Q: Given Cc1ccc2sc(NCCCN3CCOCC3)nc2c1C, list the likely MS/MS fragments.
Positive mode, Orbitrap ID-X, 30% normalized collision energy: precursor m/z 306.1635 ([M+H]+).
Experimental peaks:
219.0951 100 C12H15N2S+
128.1068 30 C7H14NO+
306.1635 24 C16H24N3OS+
191.0637 5 C10H11N2S+
100.0756 4 C5H10NO+
164.0527 4 C9H10NS+
151.0753 2
